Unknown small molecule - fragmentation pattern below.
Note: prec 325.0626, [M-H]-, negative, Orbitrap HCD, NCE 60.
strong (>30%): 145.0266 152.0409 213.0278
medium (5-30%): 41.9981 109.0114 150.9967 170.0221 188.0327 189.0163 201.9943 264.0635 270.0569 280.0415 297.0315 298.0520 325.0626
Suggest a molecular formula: C15H13F3N2OS. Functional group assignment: amide, benzene ring, thiazole, trifluoromethyl. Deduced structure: O=C(Nc1nc2c(s1)CCCC2)c1cccc(C(F)(F)F)c1.
